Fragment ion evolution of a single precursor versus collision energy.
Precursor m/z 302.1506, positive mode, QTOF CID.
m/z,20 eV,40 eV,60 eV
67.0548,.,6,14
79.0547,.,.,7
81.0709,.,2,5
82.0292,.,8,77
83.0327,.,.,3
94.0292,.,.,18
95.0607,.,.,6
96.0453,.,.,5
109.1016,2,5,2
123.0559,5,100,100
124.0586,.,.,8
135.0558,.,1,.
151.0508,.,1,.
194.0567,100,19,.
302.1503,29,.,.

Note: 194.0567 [C8H8N3O3+] is the top peak at low CE, replaced by 123.0559 [C6H7N2O+] once the energy is high.
Adduct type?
[M+H]+
Main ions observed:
194.0567 C8H8N3O3+; 123.0559 C6H7N2O+; 94.0292 C5H4NO+; 82.0292 C4H4NO+; 67.0548 C5H7+
Formula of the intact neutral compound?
C16H19N3O3
Structure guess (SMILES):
C(=O)(Cn1c(=O)oc2cccnc21)NCCC1=CCCCC1
